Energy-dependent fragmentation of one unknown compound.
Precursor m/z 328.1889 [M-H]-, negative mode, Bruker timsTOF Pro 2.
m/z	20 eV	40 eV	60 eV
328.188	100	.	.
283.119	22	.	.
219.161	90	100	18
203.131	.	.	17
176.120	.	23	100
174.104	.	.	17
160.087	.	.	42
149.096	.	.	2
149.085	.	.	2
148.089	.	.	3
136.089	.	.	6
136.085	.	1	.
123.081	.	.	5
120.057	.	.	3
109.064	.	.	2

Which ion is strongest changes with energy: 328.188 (C16H22N7O-) at the low end, 176.120 (C10H14N3-) at the high end.
Fragments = 283.119 C13H13N7O-; 219.161 C12H19N4-; 203.131 C11H15N4-; 176.120 C10H14N3-; 174.104 C10H12N3-; 160.087 C9H10N3-
Formula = C16H23N7O
Smiles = n1c(C(C)C)n[nH]c1C1CN(C(=O)Cn2nccn2)CC1C1CC1
